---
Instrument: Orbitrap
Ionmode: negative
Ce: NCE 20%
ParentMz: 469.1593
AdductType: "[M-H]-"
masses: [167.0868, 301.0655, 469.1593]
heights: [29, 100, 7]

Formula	C28H26N2O3S
Fragments	301.0655 C15H13N2O3S-, 167.0868 C13H11-
Rdbe	17
Smiles	O=C(Nc1ccc(S(=O)(=O)NCCc2ccccc2)cc1)C(c1ccccc1)c1ccccc1
